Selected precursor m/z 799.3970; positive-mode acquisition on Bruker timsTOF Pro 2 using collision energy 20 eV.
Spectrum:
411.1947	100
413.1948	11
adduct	[2M+Na]+
formula	C18H32N2O5S
precursor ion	C36H64N4NaO10S2+
